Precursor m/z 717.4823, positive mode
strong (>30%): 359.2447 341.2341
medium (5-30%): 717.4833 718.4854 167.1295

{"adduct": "[2M+H]+", "neutral_mass": "358.2369", "formula": "C20H30N4O2", "precursor_ion": "C40H61N8O4+", "fragments": "359.2447 C20H31N4O2+; 341.2341 C20H29N4O+; 167.1295 C8H15N4+", "smiles": "O=C(CC12CC3CC(CC(O)(C3)C1)C2)NCc1nnc2n1CCCCC2", "name": "2-(3-hydroxyadamantan-1-yl)-N-({5H,6H,7H,8H,9H-[1,2,4]triazolo[4,3-a]azepin-3-yl}methyl)acetamide", "instrument": "Bruker timsTOF Pro 2", "collision_energy": "stepped 20/40/60 eV", "ccs": "262.1"}
